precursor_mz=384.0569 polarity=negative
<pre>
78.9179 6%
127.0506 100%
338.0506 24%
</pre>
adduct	[M+HCOO]-
neutral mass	339.0582
formula	C14H18BrN3O2
fragments	338.0506 C14H17BrN3O2-; 127.0506 C5H7N2O2-; 78.9179 Br-
diagnostic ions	78.9179 = bromide
smiles	CC(=O)NCCNC(=O)NC1CC1c1ccccc1Br
instrument	Bruker timsTOF Pro 2
collision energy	stepped 20/40/60 eV
ccs	197.4
